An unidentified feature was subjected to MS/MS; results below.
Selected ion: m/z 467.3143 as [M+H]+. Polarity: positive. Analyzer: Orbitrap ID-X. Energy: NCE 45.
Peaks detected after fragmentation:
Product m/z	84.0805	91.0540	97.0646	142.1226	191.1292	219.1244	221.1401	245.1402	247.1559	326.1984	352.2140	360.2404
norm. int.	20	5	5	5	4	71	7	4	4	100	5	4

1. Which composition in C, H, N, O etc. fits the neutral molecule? C26H38N6O2
2. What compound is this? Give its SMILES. CC(C)CNc1nc(N2CCN(CC3CCCOC3)CC2)ncc1C(=O)NCc1ccccc1
